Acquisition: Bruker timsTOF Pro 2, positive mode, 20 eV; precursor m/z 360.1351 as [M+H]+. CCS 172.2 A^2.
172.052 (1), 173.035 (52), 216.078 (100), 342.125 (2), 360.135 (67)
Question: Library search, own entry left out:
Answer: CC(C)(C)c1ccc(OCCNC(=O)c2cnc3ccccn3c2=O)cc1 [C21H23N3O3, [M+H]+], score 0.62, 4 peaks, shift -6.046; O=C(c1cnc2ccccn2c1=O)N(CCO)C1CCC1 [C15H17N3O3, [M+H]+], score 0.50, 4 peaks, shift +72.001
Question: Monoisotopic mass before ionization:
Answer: 359.1270
Question: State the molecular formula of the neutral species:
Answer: C21H17N3O3
Question: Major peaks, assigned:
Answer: 216.078 C11H10N3O2+, 173.035 C9H5N2O2+
Question: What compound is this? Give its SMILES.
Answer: O=C(NCCOc1ccc2ccccc2c1)c1cnc2ccccn2c1=O
